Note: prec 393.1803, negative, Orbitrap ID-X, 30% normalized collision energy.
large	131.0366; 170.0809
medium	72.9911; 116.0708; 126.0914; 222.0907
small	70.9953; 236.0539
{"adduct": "[M-H]-", "formula": "C23H26N2O4", "smiles": "CC(C)C(NC(=O)CCn1ccc2cc(OCc3ccccc3)ccc21)C(=O)O"}
